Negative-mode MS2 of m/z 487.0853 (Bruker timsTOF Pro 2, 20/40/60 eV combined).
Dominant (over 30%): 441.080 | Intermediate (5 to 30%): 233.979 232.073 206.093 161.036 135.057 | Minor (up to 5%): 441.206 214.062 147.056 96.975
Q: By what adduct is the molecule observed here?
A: [M+HCOO]-
Q: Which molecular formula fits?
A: C21H19ClN4O3S
Q: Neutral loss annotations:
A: CH2O2 (formic acid from the adduct) to 441.080
Q: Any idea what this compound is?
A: 3-[(3-{2-[2-(2-chlorophenyl)-1,3-thiazol-4-yl]acetamido}phenyl)formamido]propanamide
Q: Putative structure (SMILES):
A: s1cc(CC(=O)Nc2cccc(C(=O)NCCC(N)=O)c2)nc1-c1ccccc1Cl
